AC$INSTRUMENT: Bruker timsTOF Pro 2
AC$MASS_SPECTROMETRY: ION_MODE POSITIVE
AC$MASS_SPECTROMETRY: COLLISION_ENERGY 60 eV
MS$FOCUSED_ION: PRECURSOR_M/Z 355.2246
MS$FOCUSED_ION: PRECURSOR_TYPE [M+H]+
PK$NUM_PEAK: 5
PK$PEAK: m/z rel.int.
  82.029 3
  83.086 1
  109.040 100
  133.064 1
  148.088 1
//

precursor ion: C19H27N6O+
formula: C19H26N6O
rdbe: 10
smiles: Cc1c(C(=O)N2CCCC2c2ccc(N)nn2)cnn1C1CCCCC1
